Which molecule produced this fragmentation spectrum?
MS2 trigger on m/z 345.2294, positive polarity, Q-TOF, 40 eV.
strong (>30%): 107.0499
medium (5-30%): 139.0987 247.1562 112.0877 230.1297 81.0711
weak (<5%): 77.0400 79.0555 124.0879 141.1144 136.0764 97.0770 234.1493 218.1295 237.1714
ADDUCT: [M+H]+
FORMULA: C19H28N4O2
SMILES: n1[nH]c(C(C)C)nc1CN(Cc1cccc(O)c1)C1CCC(O)CC1
